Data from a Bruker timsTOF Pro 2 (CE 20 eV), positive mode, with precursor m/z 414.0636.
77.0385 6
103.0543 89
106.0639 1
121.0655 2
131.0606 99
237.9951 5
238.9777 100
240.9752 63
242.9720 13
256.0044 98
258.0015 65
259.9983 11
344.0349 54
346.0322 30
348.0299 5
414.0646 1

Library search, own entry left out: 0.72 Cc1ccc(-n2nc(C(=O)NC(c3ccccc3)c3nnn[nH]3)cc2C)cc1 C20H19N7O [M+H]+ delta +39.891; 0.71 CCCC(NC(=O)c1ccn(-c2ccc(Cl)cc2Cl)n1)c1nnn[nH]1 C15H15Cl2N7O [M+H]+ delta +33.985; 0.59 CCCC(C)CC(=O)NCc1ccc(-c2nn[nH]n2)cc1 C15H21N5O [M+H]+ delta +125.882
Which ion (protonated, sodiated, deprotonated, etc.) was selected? [M+H]+
So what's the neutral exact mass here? 413.0559
Candidate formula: C18H13Cl2N7O
Label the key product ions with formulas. 344.0349 C17H12Cl2N3O+; 256.0044 C10H8Cl2N3O+; 238.9777 C10H5Cl2N2O+; 237.9951 C10H6Cl2N3+; 77.0385 C6H5+
Is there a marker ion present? 77.0385 = phenyl
Structure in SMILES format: O=C(NC(c1ccccc1)c1nn[nH]n1)c1ccn(-c2ccc(Cl)cc2Cl)n1
